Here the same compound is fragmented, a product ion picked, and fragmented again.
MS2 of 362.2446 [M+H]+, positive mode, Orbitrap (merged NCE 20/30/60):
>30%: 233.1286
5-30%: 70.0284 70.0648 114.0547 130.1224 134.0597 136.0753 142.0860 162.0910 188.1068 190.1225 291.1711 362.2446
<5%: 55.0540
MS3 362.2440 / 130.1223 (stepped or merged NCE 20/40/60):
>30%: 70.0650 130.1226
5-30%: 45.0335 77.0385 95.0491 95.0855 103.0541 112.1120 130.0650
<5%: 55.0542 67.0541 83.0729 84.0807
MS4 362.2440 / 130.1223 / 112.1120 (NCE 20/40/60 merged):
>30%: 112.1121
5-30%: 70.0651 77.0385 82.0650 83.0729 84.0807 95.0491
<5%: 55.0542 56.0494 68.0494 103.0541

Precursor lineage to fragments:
C20H32N3O3+, minus C13H16N2O2 gives C7H16NO+, minus H2O gives C7H14N+
From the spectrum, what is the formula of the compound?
C20H31N3O3
Give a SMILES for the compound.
COc1ccccc1N1CCC(NC(=O)N2CCCC2CC(C)O)CC1
